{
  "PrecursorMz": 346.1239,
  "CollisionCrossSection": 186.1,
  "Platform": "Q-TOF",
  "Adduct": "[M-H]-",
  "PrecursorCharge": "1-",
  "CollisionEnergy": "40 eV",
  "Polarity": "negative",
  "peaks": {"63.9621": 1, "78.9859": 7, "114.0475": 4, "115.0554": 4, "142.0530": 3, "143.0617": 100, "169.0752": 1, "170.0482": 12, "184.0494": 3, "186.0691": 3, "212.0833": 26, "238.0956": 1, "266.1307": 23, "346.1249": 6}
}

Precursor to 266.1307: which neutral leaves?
CH4O2S
Empirical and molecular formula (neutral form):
C17H21N3O3S
Chemical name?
N-(3-methanesulfonylcyclohexyl)-3-phenyl-1H-pyrazole-4-carboxamide
What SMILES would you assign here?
CS(=O)(=O)C1CCCC(NC(=O)c2c[nH]nc2-c2ccccc2)C1
